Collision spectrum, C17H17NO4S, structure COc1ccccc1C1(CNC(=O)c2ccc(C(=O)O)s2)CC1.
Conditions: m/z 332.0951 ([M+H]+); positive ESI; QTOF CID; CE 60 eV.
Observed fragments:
110.990 : 100
154.980 : 69
91.055 : 49
131.050 : 43
82.995 : 29
121.065 : 29
146.073 : 27
103.055 : 25
105.070 : 15
128.063 : 13
129.070 : 13
77.039 : 13
115.055 : 12
145.064 : 10
117.070 : 10
116.062 : 8
107.050 : 7
79.054 : 6
127.054 : 6
118.078 : 5
Collision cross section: 177.4
